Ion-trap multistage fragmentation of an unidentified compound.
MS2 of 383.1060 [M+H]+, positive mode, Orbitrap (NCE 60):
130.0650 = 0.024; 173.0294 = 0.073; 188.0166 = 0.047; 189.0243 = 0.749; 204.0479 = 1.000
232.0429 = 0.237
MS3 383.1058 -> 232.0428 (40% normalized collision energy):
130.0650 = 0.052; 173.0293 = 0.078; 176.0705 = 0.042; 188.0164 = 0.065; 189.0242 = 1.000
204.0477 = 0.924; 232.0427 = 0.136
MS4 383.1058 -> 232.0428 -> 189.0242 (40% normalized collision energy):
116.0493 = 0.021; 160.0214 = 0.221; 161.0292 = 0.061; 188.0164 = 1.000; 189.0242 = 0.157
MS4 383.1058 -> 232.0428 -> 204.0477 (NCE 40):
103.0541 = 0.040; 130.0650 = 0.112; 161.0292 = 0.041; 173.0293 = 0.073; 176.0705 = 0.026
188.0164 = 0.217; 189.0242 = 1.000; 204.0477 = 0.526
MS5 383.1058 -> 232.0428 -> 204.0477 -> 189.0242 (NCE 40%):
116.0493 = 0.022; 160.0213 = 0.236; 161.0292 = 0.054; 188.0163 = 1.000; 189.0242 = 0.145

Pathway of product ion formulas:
C20H19N2O4S+ -(C8H9NO2)-> C12H10NO2S+ -(C2H3O)-> C10H7NOS+
C20H19N2O4S+ -(C8H9NO2)-> C12H10NO2S+ -(CO)-> C11H10NOS+ -(CH3)-> C10H7NOS+
Formula: C20H18N2O4S
Smiles: COc1cccc2c(SCC(=O)Nc3ccc4c(c3)OCCO4)nccc12
